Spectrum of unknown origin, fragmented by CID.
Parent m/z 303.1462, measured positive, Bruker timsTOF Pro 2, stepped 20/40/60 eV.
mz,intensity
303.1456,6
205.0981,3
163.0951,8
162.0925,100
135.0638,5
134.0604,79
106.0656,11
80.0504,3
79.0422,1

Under [M+H]+, neutral M equals 303.1462 - 1.0073 = 302.1389 Da.
Formula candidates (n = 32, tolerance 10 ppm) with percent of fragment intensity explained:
C15H18N4O3 +3.4 ppm, 100%
C9H19N8O2P +6.8 ppm, 100%
C10H16F2N8O -8.6 ppm, 100%
Coverage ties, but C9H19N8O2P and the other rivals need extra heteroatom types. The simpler C15H18N4O3 is right (+3.4 ppm; RDBE 9).
Fragment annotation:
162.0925 C10H12NO+, loss of C5H7N3O2
134.0604 C8H8NO+, loss of C7H11N3O2
106.0656 C7H8N+, loss of C8H11N3O3
Substructure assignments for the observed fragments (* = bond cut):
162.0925 *C1CCCOC1c1ccncc1
134.0604 *CCOC(*)c1ccncc1
With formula C15H18N4O3, the structure that explains the spectrum is Cc1conc1NC(=O)NC1CCCOC1c1ccncc1.
